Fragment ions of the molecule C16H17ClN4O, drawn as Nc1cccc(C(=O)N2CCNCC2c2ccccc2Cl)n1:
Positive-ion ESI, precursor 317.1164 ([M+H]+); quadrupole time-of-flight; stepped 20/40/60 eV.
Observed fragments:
93.0453 <0.56> C5H5N2+;
120.0562 <0.36> C6H6N3+;
121.0401 <0.09> C6H5N2O+;
125.0157 <0.04> C7H6Cl+;
130.0658 <0.04> C9H8N+;
164.0823 <1.00> C8H10N3O+;
299.1062 <0.15> C16H16ClN4+;
317.1170 <0.32> C16H18ClN4O+
Collision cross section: 172.9
